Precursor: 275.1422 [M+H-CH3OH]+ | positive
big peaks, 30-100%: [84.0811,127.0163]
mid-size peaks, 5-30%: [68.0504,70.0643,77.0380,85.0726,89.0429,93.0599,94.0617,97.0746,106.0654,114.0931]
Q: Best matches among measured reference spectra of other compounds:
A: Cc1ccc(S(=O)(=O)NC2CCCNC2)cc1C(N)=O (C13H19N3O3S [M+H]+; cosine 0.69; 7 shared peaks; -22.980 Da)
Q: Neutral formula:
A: C13H26N2O4S
Q: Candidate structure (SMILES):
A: COCCS(=O)(=O)N1CCN(C2CCOCC2)CC1C
Q: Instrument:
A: Bruker timsTOF Pro 2
Q: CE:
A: 60 eV
Q: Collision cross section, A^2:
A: 160.6
